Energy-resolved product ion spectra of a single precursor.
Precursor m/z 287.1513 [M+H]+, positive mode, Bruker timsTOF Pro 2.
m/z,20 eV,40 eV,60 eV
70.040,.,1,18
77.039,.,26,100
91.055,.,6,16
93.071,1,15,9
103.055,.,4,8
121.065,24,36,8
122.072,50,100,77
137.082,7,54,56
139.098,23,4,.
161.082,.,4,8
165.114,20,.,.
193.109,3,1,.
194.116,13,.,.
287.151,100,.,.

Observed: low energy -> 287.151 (C15H19N4O2+) base peak; high energy -> 77.039 (C6H5+) base peak.
Q: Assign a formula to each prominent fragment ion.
194.116 C11H16NO2+; 165.114 C8H13N4+; 139.098 C6H11N4+; 137.082 C6H9N4+; 122.072 C6H8N3+; 121.065 C8H9O+; 93.071 C7H9+; 91.055 C7H7+
Give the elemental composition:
C15H18N4O2
Annotation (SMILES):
CC(Oc1ccccc1)C(=O)NC1CCCn2ncnc21
